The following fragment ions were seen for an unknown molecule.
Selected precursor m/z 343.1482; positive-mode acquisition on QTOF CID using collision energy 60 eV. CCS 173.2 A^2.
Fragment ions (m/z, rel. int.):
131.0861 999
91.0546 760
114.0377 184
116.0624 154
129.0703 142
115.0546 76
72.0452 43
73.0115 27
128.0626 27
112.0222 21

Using [M+H]+, the arithmetic 343.1482 - 1.0073 gives 342.1409 Da for M.
66 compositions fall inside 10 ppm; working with C19H22N2O2S (+2.1 ppm; RDBE 10).
Key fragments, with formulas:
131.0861 C10H11+, loss of C9H12N2O2S
129.0703 C10H9+, loss of C9H14N2O2S
116.0624 C9H8+, loss of C10H15N2O2S
115.0546 C9H7+, loss of C10H16N2O2S
114.0377 C5H8NS+, loss of C14H15NO2
91.0546 C7H7+, loss of C12H16N2O2S; benzyl/tropylium
72.0452 C3H6NO+, loss of C16H17NOS
Fragment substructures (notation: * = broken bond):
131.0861 *C1CCCc2ccccc21
129.0703 *C1CCCc2ccccc21
116.0624 *CCCc1ccccc1*
115.0546 *CCCc1ccccc1*
Compound: Cc1csc(C2CN(C(=O)C3CCCc4ccccc43)CCO2)n1; Formula: C19H22N2O2S
